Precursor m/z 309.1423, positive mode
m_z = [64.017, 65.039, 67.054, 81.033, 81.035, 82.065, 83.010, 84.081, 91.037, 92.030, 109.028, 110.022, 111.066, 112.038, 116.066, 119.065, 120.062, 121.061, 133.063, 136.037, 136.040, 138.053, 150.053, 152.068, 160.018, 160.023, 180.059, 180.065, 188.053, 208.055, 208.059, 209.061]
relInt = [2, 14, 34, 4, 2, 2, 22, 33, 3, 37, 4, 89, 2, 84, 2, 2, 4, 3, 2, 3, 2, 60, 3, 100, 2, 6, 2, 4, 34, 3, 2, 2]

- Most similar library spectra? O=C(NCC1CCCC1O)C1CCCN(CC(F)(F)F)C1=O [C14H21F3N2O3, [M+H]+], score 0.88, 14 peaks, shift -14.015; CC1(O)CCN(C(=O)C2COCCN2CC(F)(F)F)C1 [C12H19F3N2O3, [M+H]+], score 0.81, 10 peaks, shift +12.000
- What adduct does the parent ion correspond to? [M+H]+
- Possible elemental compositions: C13H19F3N2O3 (+0.8 ppm), C17H22FO2P (+2.9 ppm), C10H20N4O7 (+5.9 ppm), C13H22F2N2O2S (-6.4 ppm), C11H16F4N6 (-7.2 ppm); 34 CHNOPSFCl formulas within 10 ppm
- Determine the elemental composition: C13H19F3N2O3
- What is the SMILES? CC1(O)CC(NC(=O)C2CCCN(CC(F)(F)F)C2=O)C1
- Compound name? 2-oxo-N-[(1r,3s)-3-hydroxy-3-methylcyclobutyl]-1-(2,2,2-trifluoroethyl)piperidine-3-carboxamide
- Which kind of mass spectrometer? Bruker timsTOF Pro 2
- Collision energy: 60 eV
- Collision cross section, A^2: 165.6
